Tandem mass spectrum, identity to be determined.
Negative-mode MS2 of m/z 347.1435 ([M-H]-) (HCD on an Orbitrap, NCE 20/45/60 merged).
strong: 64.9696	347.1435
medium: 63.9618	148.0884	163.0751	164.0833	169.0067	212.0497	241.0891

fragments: 241.0891 C12H17O3S-, 169.0067 C6H5N2O2S-, 64.9696 HO2S-
formula: C18H24N2O3S
rdbe: 8
smiles: CCOc1cc(C)c(S(=O)(=O)NCc2ccncc2)cc1C(C)C
name: 4-ethoxy-5-isopropyl-2-methyl-N-(4-pyridinylmethyl)benzenesulfonamide
